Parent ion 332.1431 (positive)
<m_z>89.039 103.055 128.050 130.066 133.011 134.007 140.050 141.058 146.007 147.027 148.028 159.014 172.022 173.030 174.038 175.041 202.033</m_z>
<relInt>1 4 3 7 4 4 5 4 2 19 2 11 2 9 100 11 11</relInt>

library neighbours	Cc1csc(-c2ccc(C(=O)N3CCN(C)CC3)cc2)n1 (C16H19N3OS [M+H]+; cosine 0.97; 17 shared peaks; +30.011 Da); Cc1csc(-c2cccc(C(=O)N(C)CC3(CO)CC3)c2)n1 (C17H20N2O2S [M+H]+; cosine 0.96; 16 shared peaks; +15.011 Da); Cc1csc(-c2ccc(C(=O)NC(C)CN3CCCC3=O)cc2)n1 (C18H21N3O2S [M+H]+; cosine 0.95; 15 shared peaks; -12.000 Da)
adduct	[M+H]+
neutral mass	331.1354
formula	C17H21N3O2S
precursor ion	C17H22N3O2S+
smiles	Cc1csc(-c2ccc(C(=O)N3CCN(CCO)CC3)cc2)n1
instrument	Bruker timsTOF Pro 2
collision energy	60 eV
ccs	191.1
